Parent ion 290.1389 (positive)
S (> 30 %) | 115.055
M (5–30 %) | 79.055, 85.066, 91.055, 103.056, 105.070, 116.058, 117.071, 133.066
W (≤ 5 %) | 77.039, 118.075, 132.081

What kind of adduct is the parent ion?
[M+H]+
Neutral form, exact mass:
289.1314
Formula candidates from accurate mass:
C8H21ClFN5O3 (-0.2 ppm), C16H19NO4 (+0.7 ppm), C14H21F2NOS (+1.5 ppm), C14H18F3NO2 (+9.2 ppm); 21 CHNOPSFCl formulas within 10 ppm
Write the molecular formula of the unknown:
C16H19NO4
Determine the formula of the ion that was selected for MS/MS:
C16H20NO4+
Structure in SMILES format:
O=C(NC1(C(=O)O)CCc2ccccc21)C1CCCCO1
Instrument:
Bruker timsTOF Pro 2
Collision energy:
60 eV
CCS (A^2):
245.2
